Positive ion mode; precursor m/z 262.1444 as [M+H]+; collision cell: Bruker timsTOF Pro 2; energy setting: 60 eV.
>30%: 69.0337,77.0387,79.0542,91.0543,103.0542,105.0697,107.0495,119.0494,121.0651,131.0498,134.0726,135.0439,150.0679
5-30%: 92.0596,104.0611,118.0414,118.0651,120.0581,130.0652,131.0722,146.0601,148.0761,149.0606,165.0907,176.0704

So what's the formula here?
C15H19NO3
Tentative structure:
COc1cc2c(cc1OC)CN(C(=O)C1CC1)CC2
